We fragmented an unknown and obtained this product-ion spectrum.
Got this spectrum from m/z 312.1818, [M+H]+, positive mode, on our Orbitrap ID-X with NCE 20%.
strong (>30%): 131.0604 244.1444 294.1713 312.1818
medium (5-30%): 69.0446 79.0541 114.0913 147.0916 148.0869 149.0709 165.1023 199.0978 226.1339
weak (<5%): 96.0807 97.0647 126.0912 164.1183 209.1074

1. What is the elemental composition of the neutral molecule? C17H21N5O
2. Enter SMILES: OC1CC(Cn2cccn2)CC1NCc1cc2ccccn2n1
